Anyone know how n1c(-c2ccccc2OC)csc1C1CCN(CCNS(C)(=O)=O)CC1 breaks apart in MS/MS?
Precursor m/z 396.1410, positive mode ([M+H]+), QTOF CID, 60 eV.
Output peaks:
#peak_mz|Rel. Int.
96.081|37
150.015|38
165.030|33
192.049|25
203.086|30
204.048|28
218.065|25
226.069|24
228.049|88
242.065|100
244.080|38
258.096|26
CCS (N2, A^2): 181.2
